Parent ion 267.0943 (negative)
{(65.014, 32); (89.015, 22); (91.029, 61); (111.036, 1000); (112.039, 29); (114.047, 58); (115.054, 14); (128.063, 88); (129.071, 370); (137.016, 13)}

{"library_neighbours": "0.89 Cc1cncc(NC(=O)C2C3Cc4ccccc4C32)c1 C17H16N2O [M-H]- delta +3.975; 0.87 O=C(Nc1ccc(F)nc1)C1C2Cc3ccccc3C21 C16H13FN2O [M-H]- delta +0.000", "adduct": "[M-H]-", "candidate_formulas": "C16H13FN2O (+1.4 ppm), C12H22Cl2O2 (+7.1 ppm), C9H10F2N8 (+7.2 ppm); 24 CHNOPSFCl formulas within 10 ppm", "formula": "C16H13FN2O", "smiles": "O=C(Nc1cncc(F)c1)C1C2Cc3ccccc3C21", "name": "N-(5-fluoropyridin-3-yl)-1H,1aH,6H,6aH-cyclopropa[a]indene-1-carboxamide", "instrument": "Bruker timsTOF Pro 2", "collision_energy": "60 eV", "ccs": "165.4"}
